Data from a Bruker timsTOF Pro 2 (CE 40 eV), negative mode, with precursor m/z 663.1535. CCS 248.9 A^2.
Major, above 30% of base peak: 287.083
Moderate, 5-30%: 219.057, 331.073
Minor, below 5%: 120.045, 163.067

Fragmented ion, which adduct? [2M-H]-
Formula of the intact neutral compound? C16H13FN2O5
Fragment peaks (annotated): 287.083 C15H12FN2O3-; 219.057 C11H8FN2O2-; 163.067 C9H8FN2-
Tentative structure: c1cc(C(=O)NC2CCN(c3ccccc3F)C2=O)oc1C(=O)O
